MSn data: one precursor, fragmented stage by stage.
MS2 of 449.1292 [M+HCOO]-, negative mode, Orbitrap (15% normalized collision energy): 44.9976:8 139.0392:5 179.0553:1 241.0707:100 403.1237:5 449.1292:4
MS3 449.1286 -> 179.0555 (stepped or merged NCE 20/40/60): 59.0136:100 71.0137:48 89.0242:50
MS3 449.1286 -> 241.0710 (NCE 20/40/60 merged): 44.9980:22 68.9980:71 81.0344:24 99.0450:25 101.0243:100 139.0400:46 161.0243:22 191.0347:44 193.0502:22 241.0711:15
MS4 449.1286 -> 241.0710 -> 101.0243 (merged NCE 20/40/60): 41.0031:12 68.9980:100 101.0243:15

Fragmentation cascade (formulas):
C18H25O13- -(C12H14O7)-> C6H11O6-
C18H25O13- -(C7H12O7)-> C11H13O6- -(C7H8O3)-> C4H5O3-
{"formula": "C17H24O11", "np_class": "Terpenoids > Monoterpenoids > Iridoids monoterpenoids", "smiles": "COC(=O)C1=COC(OC2OC(CO)C(O)C(O)C2O)C2C(CO)=CC(O)C12", "name": "Feretoside"}
